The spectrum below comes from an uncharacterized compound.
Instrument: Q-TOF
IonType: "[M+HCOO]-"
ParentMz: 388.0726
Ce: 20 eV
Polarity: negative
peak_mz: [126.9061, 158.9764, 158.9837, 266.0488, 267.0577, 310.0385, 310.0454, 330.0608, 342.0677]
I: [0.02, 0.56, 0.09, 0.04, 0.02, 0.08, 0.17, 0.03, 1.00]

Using [M+HCOO]-, the arithmetic 388.0726 - 44.9982 gives 343.0744 Da for M.
Of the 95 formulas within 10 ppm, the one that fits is C16H19Cl2NO3 (+0.6 ppm, RDBE 7).
Explaining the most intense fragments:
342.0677 C16H18Cl2NO3-, loss of formic acid from the adduct (CH2O2)
310.0385 C15H14Cl2NO2-, loss of C2H6O3
266.0488 C14H14Cl2N-, loss of C3H6O5
158.9764 C7H5Cl2-, loss of C10H15NO5
Cleaved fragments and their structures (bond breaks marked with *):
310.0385 *C(=O)C1(NC(=O)Cc2ccc(Cl)c(Cl)c2)CCCCC1
158.9764 *Cc1ccc(Cl)c(Cl)c1
We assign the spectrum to methyl 1-[2-(3,4-dichlorophenyl)acetamido]cyclohexane-1-carboxylate, formula C16H19Cl2NO3, SMILES COC(=O)C1(NC(=O)Cc2ccc(Cl)c(Cl)c2)CCCCC1.
